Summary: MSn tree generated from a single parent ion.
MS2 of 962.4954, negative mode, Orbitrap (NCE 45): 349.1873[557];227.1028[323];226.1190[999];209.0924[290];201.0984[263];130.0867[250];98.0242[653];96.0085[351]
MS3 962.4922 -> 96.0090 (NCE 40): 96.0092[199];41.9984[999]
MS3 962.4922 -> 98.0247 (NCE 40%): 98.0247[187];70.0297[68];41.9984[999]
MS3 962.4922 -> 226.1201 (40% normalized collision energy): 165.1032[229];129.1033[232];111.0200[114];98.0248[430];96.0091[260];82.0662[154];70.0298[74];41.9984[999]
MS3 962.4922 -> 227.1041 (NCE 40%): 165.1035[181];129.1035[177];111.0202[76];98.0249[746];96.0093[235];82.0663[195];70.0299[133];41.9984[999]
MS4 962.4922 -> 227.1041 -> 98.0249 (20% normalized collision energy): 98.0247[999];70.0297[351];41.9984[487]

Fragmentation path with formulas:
C43H68N11O14- -(C33H52N8O11)-> C10H16N3O3-
C43H68N11O14- -(C33H53N9O10)-> C10H15N2O4-
Question: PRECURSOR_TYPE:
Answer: [M-H]-
Question: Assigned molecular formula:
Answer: C43H69N11O14
Question: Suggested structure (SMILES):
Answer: CC(C)CC(NC(=O)C(CC(N)=O)NC(=O)C(CC(C)C)NC(=O)C(CC(N)=O)NC(=O)C(C)NC(=O)CNC(=O)C(CO)NC(=O)C(CC(C)C)NC(=O)C(N)Cc1ccc(O)cc1)C(=O)O
Question: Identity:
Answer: Carcinoembryonic Antigen CEA
